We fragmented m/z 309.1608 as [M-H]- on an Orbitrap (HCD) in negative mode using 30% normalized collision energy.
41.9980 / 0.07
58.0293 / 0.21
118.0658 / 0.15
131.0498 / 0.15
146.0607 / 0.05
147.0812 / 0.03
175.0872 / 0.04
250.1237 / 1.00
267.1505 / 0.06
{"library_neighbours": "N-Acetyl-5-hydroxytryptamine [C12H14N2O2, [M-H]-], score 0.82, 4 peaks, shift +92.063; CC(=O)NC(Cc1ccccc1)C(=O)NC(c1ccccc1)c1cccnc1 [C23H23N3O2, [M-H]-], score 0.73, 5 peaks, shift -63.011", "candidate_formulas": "C19H22N2O2 (-0.2 ppm), C11H24ClFN6O (-1.1 ppm), C14H23ClN6 (+2.6 ppm), C13H28Cl2N4 (-3.3 ppm), C14H22F4N2O (+4.0 ppm); 13 CHNOPSFCl formulas within 5 ppm", "formula": "C19H22N2O2", "fragments": "267.1505 C17H19N2O-, 250.1237 C17H16NO-, 175.0872 C10H11N2O-, 146.0607 C9H8NO-, 131.0498 C9H7O-, 118.0658 C8H8N-, 58.0293 C2H4NO-, 41.9980 CNO-", "name": "2-(acetylamino)-3-phenyl-N-(1-phenylethyl)propanamide", "smiles": "CC(=O)NC(Cc1ccccc1)C(=O)NC(C)c1ccccc1"}
